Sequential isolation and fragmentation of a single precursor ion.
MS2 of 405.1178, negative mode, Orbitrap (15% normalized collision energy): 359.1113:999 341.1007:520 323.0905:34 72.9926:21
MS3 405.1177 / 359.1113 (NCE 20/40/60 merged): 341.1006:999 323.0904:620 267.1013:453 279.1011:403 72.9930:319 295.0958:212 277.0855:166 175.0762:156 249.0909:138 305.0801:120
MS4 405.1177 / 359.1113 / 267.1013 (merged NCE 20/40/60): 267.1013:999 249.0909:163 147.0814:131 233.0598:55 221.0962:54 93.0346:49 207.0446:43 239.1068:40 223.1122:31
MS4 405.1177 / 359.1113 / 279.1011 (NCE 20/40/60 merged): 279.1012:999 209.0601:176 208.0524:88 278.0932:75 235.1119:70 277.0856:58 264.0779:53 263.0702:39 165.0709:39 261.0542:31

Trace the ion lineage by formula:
C20H21O9-, minus CH2O2 gives C19H19O7-, minus C2H4O4 gives C17H15O3-
C20H21O9-, minus CH2O2 gives C19H19O7-, minus CH4O4 gives C18H15O3-
adduct: [M+HCOO]-
formula: C19H20O7
class: Tetralins
smiles: CC1CC(=O)C2C(O)(C1)CC(O)C13OC21C(=O)c1cccc(O)c1C3O
